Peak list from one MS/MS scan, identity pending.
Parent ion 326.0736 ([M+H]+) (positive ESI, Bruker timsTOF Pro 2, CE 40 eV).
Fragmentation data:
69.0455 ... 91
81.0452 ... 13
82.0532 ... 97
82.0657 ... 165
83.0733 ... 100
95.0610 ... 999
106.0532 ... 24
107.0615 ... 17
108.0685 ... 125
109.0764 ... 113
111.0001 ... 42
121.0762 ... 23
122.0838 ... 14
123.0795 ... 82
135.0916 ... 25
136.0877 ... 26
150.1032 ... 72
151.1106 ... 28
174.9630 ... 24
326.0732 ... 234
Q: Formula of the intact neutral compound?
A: C14H16ClN3O2S
Q: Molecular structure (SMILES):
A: O=S(=O)(c1cccc(Cl)c1)N1CCC(c2ncc[nH]2)CC1
